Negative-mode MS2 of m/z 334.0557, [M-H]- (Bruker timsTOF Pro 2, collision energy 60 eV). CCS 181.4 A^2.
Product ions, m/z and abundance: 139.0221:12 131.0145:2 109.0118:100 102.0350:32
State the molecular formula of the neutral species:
C16H14FNO4S
Precursor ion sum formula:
C16H13FNO4S-
Predicted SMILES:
O=C(O)Cc1ccc(NC(=O)c2cc3c(s2)CCOC3)cc1F
